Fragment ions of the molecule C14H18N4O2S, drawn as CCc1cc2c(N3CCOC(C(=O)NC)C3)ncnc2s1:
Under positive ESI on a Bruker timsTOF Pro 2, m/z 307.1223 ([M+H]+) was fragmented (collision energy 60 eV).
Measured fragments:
peak_mz & Abundance & ion \\
192.0593 & 100 & C9H10N3S+ \\
163.0329 & 77 & C8H7N2S+ \\
191.0517 & 56 &  \\
190.0438 & 42 & C9H8N3S+ \\
164.0405 & 40 & C8H8N2S+ \\
137.0173 & 39 & C6H5N2S+ \\
150.0249 & 37 & C7H6N2S+ \\
177.0358 & 33 &  \\
148.0093 & 31 & C7H4N2S+ \\
204.0594 & 23 & C10H10N3S+ \\
206.0745 & 22 & C10H12N3S+ \\
179.0637 & 17 &  \\
164.0298 & 14 & C7H6N3S+ \\
189.0367 & 12 &  \\
176.0280 & 12 & C8H6N3S+ \\
165.0315 & 11 &  \\
234.0697 & 10 & C11H12N3OS+ \\
136.0211 & 10 &  \\
109.0112 & 8 &  \\
248.0848 & 8 & C12H14N3OS+ \\
CCS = 168.8
